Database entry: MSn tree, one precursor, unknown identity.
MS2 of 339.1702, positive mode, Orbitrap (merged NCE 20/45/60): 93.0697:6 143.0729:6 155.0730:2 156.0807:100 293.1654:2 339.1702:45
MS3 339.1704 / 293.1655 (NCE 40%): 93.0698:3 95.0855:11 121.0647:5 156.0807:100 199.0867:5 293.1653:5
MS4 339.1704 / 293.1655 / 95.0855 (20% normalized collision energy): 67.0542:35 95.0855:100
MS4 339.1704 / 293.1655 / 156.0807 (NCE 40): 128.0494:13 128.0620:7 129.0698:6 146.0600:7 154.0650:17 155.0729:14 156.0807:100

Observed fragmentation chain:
C20H23N2O3+, minus CH2O2 gives C19H21N2O+, minus C12H10N2O gives C7H11+
C20H23N2O3+, minus CH2O2 gives C19H21N2O+, minus C8H11NO gives C11H10N+
Q: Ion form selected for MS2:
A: [M+H]+
Q: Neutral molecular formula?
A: C20H22N2O3
Q: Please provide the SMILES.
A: c1(CCNC(=O)C23CCC(C(=O)O)(CC2)C3)cnc2ccccc2c1
